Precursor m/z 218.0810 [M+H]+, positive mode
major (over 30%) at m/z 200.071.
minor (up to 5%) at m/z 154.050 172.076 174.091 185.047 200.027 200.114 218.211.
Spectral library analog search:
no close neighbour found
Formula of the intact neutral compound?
C12H11NO3
Formula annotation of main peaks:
200.071 C12H10NO2+
Resolved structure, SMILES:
COc1cccc(-c2c[nH]cc2C(=O)O)c1
Record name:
4-(3-methoxyphenyl)-1H-pyrrole-3-carboxylic acid
Which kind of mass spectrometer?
Orbitrap ID-X
CE:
NCE 20
